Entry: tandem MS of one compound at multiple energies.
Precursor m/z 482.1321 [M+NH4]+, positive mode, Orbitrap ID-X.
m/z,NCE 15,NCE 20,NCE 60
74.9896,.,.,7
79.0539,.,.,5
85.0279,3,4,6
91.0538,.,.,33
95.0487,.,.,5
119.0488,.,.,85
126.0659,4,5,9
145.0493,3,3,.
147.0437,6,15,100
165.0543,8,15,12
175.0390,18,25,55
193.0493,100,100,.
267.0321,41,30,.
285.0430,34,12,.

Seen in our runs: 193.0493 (C10H9O4+) tops the low-energy scan, 147.0437 (C9H7O2+) tops the high-energy scan.
1. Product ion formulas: 285.0430 C12H13O6S+, 267.0321 C12H11O5S+, 193.0493 C10H9O4+, 175.0390 C10H7O3+, 165.0543 C9H9O3+, 147.0437 C9H7O2+, 119.0488 C8H7O+
2. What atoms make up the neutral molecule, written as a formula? C18H24O12S
3. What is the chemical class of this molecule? Lipids and lipid-like molecules / Prenol lipids
4. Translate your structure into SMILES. O1C=C(C(=O)O)C2C(O)C=C(COC(=O)SC)C2C1OC1OC(CO)C(O)C(O)C1O
5. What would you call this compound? paederosidic acid
6. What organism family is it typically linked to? Rubiaceae
